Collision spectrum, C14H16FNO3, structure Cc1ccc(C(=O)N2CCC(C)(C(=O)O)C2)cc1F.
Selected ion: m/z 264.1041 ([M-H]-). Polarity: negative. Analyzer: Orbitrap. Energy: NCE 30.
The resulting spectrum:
- medium (5-30%): 264.1032 [C14H15FNO3-] 41.9981 [CNO-]
- tall (above 30% of base peak): 220.1134 [C13H15FNO-] 152.0510 109.0454 [C7H6F-]
